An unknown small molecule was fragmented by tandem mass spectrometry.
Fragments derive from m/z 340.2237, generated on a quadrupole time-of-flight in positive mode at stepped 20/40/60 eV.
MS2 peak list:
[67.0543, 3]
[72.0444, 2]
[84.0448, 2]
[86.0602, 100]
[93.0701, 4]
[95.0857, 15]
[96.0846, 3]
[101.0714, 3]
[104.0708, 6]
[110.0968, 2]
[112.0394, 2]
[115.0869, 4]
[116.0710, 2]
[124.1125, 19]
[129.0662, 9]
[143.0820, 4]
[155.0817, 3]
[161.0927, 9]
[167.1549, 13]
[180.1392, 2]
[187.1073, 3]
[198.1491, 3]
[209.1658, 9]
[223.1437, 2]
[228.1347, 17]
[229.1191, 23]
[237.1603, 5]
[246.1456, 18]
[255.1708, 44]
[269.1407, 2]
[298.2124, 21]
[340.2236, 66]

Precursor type [M+H]+; M(neutral) = 340.2237 - 1.0073 = 339.2164 Da.
Formula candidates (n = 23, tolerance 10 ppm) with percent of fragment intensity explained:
C10H29N9O2S -0.2 ppm, 84%
C17H29N3O4 +1.8 ppm, 98%
C15H31F2N3OS +2.5 ppm, 82%
C11H30N7O3P +4.9 ppm, 79%
C10H26FN9O3 +6.4 ppm, 79%
Note: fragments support C17H29N3O4 best. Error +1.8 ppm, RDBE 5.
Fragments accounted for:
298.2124 C15H28N3O3+, loss of ketene (C2H2O)
255.1708 C13H23N2O3+, loss of C4H7NO
246.1456 C10H20N3O4+, loss of C7H10
229.1191 C10H17N2O4+, loss of C7H13N
228.1347 C10H18N3O3+, loss of C7H12O
167.1549 C10H19N2+, loss of C7H11NO4
124.1125 C8H14N+, loss of C9H16N2O4
95.0857 C7H11+, loss of C10H19N3O4
86.0602 C4H8NO+, loss of C13H22N2O3
Our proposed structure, COC(=O)CCNC(=O)CN1CCN(C(C)=O)C2(CCCCC2)C1, matches the formula C17H29N3O4.
